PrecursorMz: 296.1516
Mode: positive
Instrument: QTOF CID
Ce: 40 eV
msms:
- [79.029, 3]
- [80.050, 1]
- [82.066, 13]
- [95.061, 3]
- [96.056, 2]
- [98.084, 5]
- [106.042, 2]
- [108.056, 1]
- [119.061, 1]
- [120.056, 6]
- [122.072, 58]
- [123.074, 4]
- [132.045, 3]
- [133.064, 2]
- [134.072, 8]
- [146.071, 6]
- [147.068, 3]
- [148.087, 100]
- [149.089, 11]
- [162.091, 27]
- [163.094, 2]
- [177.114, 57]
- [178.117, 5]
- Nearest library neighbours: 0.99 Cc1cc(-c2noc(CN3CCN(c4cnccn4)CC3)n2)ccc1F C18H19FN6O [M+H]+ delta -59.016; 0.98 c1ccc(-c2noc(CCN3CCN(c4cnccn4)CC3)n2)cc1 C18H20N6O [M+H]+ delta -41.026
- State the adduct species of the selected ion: [M+H]+
- Formula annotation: C16H17N5O
- Functional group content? tertiary amine; benzene ring; piperazine
- Molecular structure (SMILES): c12ccccc1nc(CN1CCN(c3cnccn3)CC1)o2
